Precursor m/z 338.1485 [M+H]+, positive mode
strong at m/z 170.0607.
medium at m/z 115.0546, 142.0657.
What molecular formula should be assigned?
C17H18F3N3O
Q: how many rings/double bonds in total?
9
Structure, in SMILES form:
Cc1ccc2cccc(C(=O)N3CC(N)CCC3C(F)(F)F)c2n1
Proposed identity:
1-(2-methylquinoline-8-carbonyl)-6-(trifluoromethyl)piperidin-3-amine
Instrument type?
Bruker timsTOF Pro 2
Collision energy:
40 eV
Collision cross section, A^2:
172.9
